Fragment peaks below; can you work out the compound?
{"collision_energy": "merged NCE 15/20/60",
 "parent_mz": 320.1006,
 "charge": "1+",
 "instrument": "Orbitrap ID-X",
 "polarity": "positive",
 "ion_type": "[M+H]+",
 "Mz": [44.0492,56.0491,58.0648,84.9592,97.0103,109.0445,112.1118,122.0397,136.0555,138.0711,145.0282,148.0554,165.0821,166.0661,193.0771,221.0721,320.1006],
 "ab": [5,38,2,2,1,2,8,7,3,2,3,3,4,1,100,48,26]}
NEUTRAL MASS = 319.0944
FRAGMENTS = 221.0721 C11H10FN2O2+, 193.0771 C10H10FN2O+, 165.0821 C9H10FN2+, 148.0554 C9H7FN+, 122.0397 C7H5FN+, 56.0491 C3H6N+, 44.0492 C2H6N+
DIAGNOSTIC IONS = 109.0445 = fluorobenzyl
FORMULA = C13H13F4N3O2
RDBE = 7
SMILES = O=C(CN1CCN(c2ccc(F)cc2)C1=O)NCC(F)(F)F
